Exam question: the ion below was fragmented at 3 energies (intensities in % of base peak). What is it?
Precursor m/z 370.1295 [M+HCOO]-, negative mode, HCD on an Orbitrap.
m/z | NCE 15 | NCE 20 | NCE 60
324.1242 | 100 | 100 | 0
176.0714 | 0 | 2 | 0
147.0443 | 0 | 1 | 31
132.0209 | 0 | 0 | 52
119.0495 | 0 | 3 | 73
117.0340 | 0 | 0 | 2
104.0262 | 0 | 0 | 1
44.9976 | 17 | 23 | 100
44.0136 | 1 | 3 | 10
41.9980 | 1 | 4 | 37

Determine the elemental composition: C19H19NO4. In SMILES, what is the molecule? O=C(NCCC(O)c1ccccc1)c1cc2cccc(OC)c2o1.
